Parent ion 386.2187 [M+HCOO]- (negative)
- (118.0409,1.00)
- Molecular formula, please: C19H27N5O
- What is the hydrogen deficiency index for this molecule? 9
- SMILES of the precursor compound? N#Cc1ccc(N2CCC(C(=O)NCCCN3CCCC3)CC2)cn1
- Which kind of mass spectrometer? Bruker timsTOF Pro 2
- CE: 60 eV
- Collision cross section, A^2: 205.2
